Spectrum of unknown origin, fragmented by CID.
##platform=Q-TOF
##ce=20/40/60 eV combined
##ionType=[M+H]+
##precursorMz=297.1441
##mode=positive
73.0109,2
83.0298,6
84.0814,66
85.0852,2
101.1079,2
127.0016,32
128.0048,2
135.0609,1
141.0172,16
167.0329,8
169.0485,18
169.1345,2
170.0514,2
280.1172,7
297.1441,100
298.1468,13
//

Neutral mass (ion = [M+H]+): 297.1441 - 1.0073 = 296.1368 Da.
29 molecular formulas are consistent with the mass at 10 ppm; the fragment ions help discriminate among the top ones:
C9H21ClN6O3 +1.5 ppm, 5%
C8H21N6O4P +2.1 ppm, 5%
C15H21FN2OS +3.2 ppm, 49%
C10H16N8O3 +7.7 ppm, 43%
C8H18F2N8S +8.5 ppm, 45%
Fragment-based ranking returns C15H21FN2OS; error = +3.2 ppm, RDBE = 6.
Top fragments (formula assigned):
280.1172 C15H19FNOS+, loss of ammonia (H3N)
169.0485 C9H10FS+, loss of C6H12N2O
167.0329 C9H8FS+, loss of C6H14N2O
141.0172 C7H6FS+, loss of C8H16N2O
127.0016 C6H4FS+, loss of C9H18N2O
84.0814 C5H10N+, loss of C10H12FNOS; tetrahydropyridinium (piperidine type)
Structure: CC(CSc1ccc(F)cc1)C(=O)NC1CCCNC1 (C15H21FN2OS).
